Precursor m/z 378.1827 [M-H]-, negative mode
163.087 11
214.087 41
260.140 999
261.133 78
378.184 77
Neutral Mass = 379.1896
Formula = C22H25N3O3
Fragments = 260.140 C14H18N3O2-; 214.087 C13H12NO2-
Smiles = CC(=O)N(C)c1cccc(NC(=O)C2CCCN2C(=O)Cc2ccccc2)c1
Instrument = Bruker timsTOF Pro 2
Collision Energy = 20 eV
Ccs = 200.0
